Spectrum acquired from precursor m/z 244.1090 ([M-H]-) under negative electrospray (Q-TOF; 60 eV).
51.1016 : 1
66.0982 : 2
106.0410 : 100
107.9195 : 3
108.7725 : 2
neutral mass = 245.1164
candidate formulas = C13H15N3O2 (-0.6 ppm), C8H15F4N3O (+4.7 ppm), C10H16FN3O3 (-5.3 ppm), C7H17F2N3O4 (-9.9 ppm); 11 CHNOPSFCl formulas within 10 ppm
formula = C13H15N3O2
fragments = 106.0410 C5H4N3-
name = 2-(3-methoxyphenyl)-N-(3-methyl-1H-pyrazol-5-yl)acetamide
smiles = COc1cccc(CC(=O)Nc2cc(C)n[nH]2)c1
